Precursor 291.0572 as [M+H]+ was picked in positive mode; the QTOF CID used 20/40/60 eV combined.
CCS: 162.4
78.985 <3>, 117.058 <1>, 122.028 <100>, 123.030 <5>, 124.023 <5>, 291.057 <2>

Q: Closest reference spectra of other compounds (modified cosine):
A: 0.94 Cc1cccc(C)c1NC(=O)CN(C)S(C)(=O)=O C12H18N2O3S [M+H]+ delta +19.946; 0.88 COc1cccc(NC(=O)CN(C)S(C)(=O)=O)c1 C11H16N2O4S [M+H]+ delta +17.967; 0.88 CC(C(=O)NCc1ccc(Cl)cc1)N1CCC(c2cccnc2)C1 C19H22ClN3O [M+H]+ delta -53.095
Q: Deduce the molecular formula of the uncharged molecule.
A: C11H15ClN2O3S
Q: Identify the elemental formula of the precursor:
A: C11H16ClN2O3S+
Q: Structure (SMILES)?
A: Cc1cc(Cl)ccc1NC(=O)CN(C)S(C)(=O)=O
Q: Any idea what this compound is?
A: N-(4-chloro-2-methylphenyl)-2-(N-methylmethanesulfonamido)acetamide
